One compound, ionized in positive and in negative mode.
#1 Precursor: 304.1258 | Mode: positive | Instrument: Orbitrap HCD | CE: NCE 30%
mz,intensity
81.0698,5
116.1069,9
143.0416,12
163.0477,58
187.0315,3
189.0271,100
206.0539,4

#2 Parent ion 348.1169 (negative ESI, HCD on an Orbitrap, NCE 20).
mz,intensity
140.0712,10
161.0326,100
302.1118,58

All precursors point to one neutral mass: 303.1185 from 304.1258 as [M+H]+; 303.1187 from 348.1169 as [M+HCOO]-.
FORMULA	C13H16F3N3O2
FRAGMENTS	from the [M+H]+ precursor, 189.0271 C7H4F3N2O+; 163.0477 C6H6F3N2+; 143.0416 C6H5F2N2+; 116.1069 C6H14NO+; 81.0698 C6H9+
SMILES	C1CCC(CO)(NC(=O)Nc2ccc(C(F)(F)F)nc2)C1
